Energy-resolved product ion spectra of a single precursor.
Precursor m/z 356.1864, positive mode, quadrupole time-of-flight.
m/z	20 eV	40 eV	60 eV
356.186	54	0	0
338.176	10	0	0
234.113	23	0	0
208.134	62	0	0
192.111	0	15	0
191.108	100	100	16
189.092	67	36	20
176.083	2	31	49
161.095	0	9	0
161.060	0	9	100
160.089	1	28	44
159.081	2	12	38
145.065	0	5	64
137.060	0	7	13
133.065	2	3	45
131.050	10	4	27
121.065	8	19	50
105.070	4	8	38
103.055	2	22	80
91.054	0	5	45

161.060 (C10H9O2+) becomes the base peak at high energy, while 191.108 (C12H15O2+) holds that role at low energy.
Adduct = [M+H]+
Fragments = 234.113 C13H16NO3+; 208.134 C12H18NO2+; 191.108 C12H15O2+; 189.092 C12H13O2+; 176.083 C11H12O2+; 161.060 C10H9O2+; 160.089 C11H12O+; 159.081 C11H11O+
Formula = C21H25NO4
Smiles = COc1cc(CC2CN(C(=O)C(O)Cc3ccccc3)C2)cc(OC)c1
Name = (2S)-1-{3-[(3,5-dimethoxyphenyl)methyl]azetidin-1-yl}-2-hydroxy-3-phenylpropan-1-one
